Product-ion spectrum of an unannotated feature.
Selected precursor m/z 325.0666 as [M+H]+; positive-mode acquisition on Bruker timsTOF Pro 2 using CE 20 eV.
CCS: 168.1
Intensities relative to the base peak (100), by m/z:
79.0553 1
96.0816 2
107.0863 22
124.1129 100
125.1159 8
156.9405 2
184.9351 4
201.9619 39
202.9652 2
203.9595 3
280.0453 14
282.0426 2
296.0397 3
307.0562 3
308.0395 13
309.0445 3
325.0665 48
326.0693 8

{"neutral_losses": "H3N (ammonia) to 308.0395; CH3NO (formamide (or NH3 + CO)) to 280.0453", "formula": "C13H17BrN4O", "smiles": "NC1CC12CCC(NC(=O)c1ncc(Br)cn1)CC2"}
